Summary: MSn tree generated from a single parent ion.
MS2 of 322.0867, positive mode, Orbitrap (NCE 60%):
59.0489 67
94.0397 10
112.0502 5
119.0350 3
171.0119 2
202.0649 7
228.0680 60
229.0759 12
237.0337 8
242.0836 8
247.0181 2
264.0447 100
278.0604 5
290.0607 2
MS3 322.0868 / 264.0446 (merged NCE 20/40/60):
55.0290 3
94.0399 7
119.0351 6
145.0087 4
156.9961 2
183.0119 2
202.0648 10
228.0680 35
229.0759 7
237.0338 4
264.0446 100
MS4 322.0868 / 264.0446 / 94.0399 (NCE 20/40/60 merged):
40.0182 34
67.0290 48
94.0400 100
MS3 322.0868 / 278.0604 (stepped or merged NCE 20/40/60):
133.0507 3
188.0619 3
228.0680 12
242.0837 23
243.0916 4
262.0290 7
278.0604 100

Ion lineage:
C14H14ClFN5O+, minus C3H6O gives C11H8ClFN5+
C14H14ClFN5O+, minus C2H4O gives C12H10ClFN5+
What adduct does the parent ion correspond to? [M+H]+
Neutral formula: C14H13ClFN5O
Which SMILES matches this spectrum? COCCn1cnc2c(Nc3ccc(Cl)c(F)c3)ncnc21
